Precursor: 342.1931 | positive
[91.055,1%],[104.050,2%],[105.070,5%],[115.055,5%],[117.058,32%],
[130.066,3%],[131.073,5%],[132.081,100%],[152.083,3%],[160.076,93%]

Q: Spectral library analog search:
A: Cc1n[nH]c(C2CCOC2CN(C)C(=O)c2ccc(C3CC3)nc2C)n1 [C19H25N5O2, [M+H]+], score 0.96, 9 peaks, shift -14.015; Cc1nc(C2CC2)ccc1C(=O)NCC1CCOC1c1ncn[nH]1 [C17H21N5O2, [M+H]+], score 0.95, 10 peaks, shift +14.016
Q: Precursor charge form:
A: [M+H]+
Q: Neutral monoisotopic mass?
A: 341.1852
Q: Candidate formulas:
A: C15H32FNO2S2 (-0.1 ppm), C18H23N5O2 (+1.9 ppm), C17H28ClN3O2 (-3.5 ppm), C13H29FN3O4P (-6.3 ppm), C18H28FNO2S (+9.8 ppm); 33 CHNOPSFCl formulas within 10 ppm
Q: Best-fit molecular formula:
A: C18H23N5O2
Q: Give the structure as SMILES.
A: Cc1nc(C2CC2)ccc1C(=O)N(C)CC1OCCC1c1ncn[nH]1
Q: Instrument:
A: Bruker timsTOF Pro 2
Q: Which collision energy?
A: 40 eV
Q: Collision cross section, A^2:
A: 181.5
